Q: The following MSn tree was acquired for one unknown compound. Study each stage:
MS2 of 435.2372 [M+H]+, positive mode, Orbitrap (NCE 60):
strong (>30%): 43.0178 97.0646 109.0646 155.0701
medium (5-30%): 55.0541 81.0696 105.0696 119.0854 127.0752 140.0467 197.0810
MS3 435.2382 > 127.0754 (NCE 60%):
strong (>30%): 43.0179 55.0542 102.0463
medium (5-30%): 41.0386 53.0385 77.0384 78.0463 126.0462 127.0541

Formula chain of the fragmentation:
C24H35O7+ -(C17H24O5)-> C7H11O2+
Q: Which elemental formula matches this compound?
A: C24H34O7
Q: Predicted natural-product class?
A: Polyketides; Linear polyketides; Open-chain polyketides
Q: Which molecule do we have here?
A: Verrucosidinol
Q: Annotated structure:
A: COc1c(C)c(C(C)(O)C(O)C(C)=CC(C)=CC2(C)OC(C)C3(C)OC23)oc(=O)c1C
Q: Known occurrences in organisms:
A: Penicillium aurantiogriseum
